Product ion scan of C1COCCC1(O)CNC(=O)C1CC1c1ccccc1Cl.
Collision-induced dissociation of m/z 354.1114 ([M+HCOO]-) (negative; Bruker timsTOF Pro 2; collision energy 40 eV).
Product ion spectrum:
Major (over 30%) | 308.1052 [C16H19ClNO3-] 262.0639 [C14H13ClNO2-] 194.0379 [C10H9ClNO-] 125.0162 [C7H6Cl-]
Moderate (5 to 30%) | 290.0975 [C16H17ClNO2-] 250.0668 208.0526 [C11H11ClNO-] 151.0343
Ion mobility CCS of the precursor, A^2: 184.8
